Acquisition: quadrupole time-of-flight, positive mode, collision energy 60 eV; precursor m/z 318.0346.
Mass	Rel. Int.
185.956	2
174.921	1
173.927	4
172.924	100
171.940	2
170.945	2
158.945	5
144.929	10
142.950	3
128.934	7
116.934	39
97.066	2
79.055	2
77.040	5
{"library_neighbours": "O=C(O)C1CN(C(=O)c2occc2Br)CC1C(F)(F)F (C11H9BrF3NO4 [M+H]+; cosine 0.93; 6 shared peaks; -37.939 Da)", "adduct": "[M+H]+", "formula": "C12H16BrNO4", "fragments": "172.924 C5H2BrO2+, 144.929 C4H2BrO+, 128.934 C4H2Br+, 116.934 C3H2Br+, 77.040 C6H5+", "smiles": "COCC(NC(=O)c1occc1Br)C1CCCO1"}
